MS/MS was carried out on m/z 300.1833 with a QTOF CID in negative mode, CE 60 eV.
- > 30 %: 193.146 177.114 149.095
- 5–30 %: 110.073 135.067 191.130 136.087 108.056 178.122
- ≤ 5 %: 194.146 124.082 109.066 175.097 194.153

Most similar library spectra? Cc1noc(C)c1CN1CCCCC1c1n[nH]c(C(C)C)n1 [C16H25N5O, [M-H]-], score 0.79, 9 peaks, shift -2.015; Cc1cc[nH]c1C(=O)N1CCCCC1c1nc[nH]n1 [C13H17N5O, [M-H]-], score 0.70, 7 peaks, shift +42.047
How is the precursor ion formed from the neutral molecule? [M-H]-
Neutral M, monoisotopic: 301.1903
Formulas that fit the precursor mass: C8H25ClFN9 (+0.1 ppm), C16H23N5O (+1.0 ppm), C13H24FN5O2 (-2.7 ppm), C14H28N3O2P (-4.4 ppm), C11H23F4N5 (+5.4 ppm); 9 CHNOPSFCl formulas within 10 ppm
Neutral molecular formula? C16H23N5O
Q: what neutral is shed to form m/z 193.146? C6H5NO
What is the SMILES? Cc1[nH]ccc1C(=O)N1CCCCC1c1n[nH]c(C(C)C)n1
